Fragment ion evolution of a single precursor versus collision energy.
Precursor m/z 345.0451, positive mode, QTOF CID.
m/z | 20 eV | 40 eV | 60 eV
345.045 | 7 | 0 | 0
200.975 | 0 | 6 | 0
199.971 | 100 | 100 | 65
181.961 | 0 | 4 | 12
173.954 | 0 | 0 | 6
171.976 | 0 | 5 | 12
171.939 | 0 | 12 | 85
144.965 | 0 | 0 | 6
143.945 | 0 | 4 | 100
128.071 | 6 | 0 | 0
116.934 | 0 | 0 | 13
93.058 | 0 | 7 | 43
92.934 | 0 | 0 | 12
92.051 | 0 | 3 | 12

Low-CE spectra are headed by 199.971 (C7H7BrNO+); high-CE spectra are headed by 143.945 (C4H3BrN+).
The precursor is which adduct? [M+H]+. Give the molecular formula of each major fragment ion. 199.971 C7H7BrNO+; 181.961 C7H5BrN+; 171.976 C6H7BrN+; 171.939 C5H3BrNO+; 143.945 C4H3BrN+; 93.058 C6H7N+; 92.051 C6H6N+. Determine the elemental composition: C13H17BrN2O4. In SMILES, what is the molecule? CCn1cc(Br)cc1C(=O)N1CCOC(CC(=O)O)C1. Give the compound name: 2-[4-(4-bromo-1-ethyl-1H-pyrrole-2-carbonyl)morpholin-2-yl]acetic acid.
